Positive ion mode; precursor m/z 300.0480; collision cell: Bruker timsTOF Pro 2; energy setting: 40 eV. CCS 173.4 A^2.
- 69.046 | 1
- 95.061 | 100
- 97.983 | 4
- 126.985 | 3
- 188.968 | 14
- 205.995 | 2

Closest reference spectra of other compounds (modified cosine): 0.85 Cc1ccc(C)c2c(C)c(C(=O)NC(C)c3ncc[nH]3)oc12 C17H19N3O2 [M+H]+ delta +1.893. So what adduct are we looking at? [M+H]+. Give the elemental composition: C11H13N3O3S2. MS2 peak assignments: 188.968 C6H5O3S2+; 95.061 C5H7N2+. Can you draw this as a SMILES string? c1(S(C)(=O)=O)ccc(C(=O)NC(C)c2ncc[nH]2)s1.
